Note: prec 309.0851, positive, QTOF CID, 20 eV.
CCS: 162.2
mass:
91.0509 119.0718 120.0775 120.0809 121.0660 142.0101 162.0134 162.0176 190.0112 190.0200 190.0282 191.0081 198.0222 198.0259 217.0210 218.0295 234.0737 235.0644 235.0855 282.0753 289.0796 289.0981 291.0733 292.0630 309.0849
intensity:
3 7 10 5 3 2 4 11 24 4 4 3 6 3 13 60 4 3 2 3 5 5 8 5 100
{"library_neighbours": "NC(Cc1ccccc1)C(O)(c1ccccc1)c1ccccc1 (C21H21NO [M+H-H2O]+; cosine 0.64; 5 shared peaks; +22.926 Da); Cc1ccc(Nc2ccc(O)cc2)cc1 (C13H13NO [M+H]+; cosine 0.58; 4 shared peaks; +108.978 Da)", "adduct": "[M+H-CH3OH]+", "formula": "C16H15F3N2O3", "fragments": "218.0295 C8H5F3N2O2+; 190.0112 C7H3F3NO2+; 162.0176 C6H3F3NO+", "smiles": "COCc1ccc(CNC(=O)c2ccc(C(F)(F)F)c(=O)[nH]2)cc1"}
